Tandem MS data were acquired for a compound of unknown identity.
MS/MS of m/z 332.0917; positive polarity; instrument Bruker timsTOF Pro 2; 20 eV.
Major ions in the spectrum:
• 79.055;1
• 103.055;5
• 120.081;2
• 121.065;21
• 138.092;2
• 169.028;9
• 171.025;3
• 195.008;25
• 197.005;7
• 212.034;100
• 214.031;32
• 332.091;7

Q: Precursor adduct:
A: [M+H]+
Q: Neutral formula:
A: C15H14ClN5O2
Q: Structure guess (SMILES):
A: O=C(Nc1nc2ccc(Cl)cn2n1)NC(CO)c1ccccc1
